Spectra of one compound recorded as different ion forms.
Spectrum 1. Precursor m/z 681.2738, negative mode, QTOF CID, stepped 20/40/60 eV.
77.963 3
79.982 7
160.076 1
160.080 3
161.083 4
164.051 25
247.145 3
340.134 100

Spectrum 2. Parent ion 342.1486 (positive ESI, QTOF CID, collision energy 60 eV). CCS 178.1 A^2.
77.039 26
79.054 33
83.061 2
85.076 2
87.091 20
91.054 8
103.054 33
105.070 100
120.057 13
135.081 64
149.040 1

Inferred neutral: 341.1405 from 681.2738 as [2M-H]-, 341.1413 from 342.1486 as [M+H]+
Formula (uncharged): C15H23N3O4S. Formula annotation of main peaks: from the [2M-H]- precursor, 340.134 C15H22N3O4S-; 79.982 H2NO2S-. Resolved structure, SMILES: COc1ccccc1C(C)CC(=O)N1CCN(S(N)(=O)=O)CC1.
